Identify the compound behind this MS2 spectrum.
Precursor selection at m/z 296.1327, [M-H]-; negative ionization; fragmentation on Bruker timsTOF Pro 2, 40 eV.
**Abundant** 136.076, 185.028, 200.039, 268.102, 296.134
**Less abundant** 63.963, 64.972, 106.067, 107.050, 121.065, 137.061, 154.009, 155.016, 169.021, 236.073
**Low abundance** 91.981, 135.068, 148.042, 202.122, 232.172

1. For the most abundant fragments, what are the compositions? 268.102 C13H18NO3S-; 200.039 C8H10NO3S-; 185.028 C8H9O3S-
2. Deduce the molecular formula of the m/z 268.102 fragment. C13H18NO3S-
3. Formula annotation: C15H23NO3S
4. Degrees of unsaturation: 5
5. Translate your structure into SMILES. CCC1(CNS(=O)(=O)c2cccc(COC)c2)CCC1
